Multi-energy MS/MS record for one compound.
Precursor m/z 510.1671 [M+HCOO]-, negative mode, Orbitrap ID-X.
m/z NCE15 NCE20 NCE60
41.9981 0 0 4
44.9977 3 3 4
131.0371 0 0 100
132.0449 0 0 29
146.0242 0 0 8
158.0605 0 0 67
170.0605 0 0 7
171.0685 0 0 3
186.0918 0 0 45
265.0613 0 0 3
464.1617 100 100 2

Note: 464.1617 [C28H22N3O4-] is the top peak at low CE, replaced by 131.0371 [C8H5NO-] once the energy is high.
Peak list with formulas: 464.1617 C28H22N3O4-; 186.0918 C12H12NO-; 158.0605 C10H8NO-; 132.0449 C8H6NO-; 131.0371 C8H5NO-
From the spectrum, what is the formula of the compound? C28H23N3O4
Proposed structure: C1(C2C(=O)Nc3ccccc32)CCN(C(=O)c2cccc(N3C(=O)c4ccccc4C3=O)c2)CC1
